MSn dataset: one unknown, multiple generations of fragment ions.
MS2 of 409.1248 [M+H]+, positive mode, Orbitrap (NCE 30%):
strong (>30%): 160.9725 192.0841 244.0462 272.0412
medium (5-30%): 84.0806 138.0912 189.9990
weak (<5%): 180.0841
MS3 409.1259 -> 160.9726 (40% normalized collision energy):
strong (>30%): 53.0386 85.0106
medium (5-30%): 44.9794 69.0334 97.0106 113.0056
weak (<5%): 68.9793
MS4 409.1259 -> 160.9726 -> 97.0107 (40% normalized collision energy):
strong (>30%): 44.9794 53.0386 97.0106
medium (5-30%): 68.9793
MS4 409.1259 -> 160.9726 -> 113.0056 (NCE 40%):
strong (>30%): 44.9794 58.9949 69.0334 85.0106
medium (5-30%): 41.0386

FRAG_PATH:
C19H25N2O4S2+ -(C14H20N2O2)-> C5H5O2S2+ -(O2S)-> C5H5S+
C19H25N2O4S2+ -(C14H20N2O2)-> C5H5O2S2+ -(OS)-> C5H5OS+
FORMULA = C19H24N2O4S2
SMILES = COc1ccc(NC(=O)C2CCCN(S(=O)(=O)c3ccc(C)s3)C2)cc1C
